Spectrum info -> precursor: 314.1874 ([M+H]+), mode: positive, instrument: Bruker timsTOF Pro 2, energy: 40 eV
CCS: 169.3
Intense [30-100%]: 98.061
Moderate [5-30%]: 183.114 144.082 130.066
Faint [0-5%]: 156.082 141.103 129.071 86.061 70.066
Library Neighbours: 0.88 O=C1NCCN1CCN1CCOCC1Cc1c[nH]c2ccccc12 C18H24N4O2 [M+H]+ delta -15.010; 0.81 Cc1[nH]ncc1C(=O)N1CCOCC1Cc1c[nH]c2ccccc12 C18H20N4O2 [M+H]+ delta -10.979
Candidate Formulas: C9H25FN7O2P (+3.1 ppm), C18H23N3O2 (+3.5 ppm), C15H27ClF3N (+5.5 ppm), C15H24F5N (-8.8 ppm), C11H28FN5S2 (+9.9 ppm); 26 CHNOPSFCl formulas within 10 ppm
Formula: C18H23N3O2
Smiles: O=C(CN1CCOCC1Cc1c[nH]c2ccccc12)N1CCC1
